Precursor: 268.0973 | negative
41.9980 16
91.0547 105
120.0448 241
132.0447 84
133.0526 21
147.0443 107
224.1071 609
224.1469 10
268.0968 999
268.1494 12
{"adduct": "[M-H]-", "neutral_mass": "269.1052", "formula": "C16H15NO3", "fragments": "224.1071 C15H14NO-; 147.0443 C9H7O2-; 132.0447 C8H6NO-; 120.0448 C7H6NO-; 91.0547 C7H7-", "neutral_losses": "CO2 (carbon dioxide) to 224.1071", "rdbe": "10", "class": "Organic acids and derivatives / Carboxylic acids and derivatives", "smiles": "O=C(NC(Cc1ccccc1)C(=O)O)c1ccccc1", "name": "N-Benzoyl-l-phenylalanine", "reported_from": "Penicillium brevicompactum", "instrument": "Orbitrap ID-X", "collision_energy": "20% (normalized)"}
